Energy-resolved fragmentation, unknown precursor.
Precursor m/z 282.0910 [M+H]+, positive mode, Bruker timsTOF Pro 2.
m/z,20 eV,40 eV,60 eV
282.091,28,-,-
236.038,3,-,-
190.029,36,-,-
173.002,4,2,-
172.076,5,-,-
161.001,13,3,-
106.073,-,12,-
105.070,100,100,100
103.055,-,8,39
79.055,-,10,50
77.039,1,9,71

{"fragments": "190.029 C5H8N3O3S+; 161.001 C4H5N2O3S+; 105.070 C8H9+; 103.055 C8H7+; 79.055 C6H7+; 77.039 C6H5+", "formula": "C12H15N3O3S", "smiles": "O=S(=O)(NCc1ccc(C)cc1)c1c(N)noc1C"}
